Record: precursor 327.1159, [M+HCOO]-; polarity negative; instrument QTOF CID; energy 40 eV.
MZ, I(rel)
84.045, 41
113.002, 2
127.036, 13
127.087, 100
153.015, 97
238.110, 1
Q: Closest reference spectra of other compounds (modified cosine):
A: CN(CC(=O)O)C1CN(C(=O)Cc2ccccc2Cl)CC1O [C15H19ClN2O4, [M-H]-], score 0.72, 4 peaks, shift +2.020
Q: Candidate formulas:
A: C14H16F2N2O2 (-1.0 ppm), C15H20FO2P (-2.8 ppm), C13H24Cl2O2 (+8.4 ppm); 26 CHNOPSFCl formulas within 10 ppm
Q: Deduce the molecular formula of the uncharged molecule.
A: C14H16F2N2O2
Q: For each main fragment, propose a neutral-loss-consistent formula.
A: 127.087 C6H11N2O-, 127.036 C7H5F2-, 84.045 C4H6NO-
Q: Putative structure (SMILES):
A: CC1CN(C(=O)Cc2ccc(F)c(F)c2)CC1C(N)=O
